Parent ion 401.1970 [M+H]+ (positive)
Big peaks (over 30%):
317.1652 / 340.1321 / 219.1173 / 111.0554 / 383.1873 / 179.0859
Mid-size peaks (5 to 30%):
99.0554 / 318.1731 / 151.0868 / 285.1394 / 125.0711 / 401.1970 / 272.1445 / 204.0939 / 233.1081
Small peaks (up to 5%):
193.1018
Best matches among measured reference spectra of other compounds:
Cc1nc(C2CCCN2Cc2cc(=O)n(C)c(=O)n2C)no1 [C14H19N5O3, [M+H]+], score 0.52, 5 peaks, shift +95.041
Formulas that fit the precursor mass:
C24H24N4O2 (-0.5 ppm), C21H28ClF3N2 (+1.0 ppm), C17H29F4N2O2P (-1.4 ppm); 48 CHNOPSFCl formulas within 5 ppm
Which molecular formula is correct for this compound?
C24H24N4O2
In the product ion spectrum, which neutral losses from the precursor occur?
H2O (water) to 383.1873
Q: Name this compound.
SHIN1
In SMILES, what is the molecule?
Cc1[nH]nc2c1C(c1cc(CO)cc(-c3ccccc3)c1)(C(C)C)C(C#N)=C(N)O2
Instrument:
Orbitrap ID-X
Which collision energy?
NCE 30%
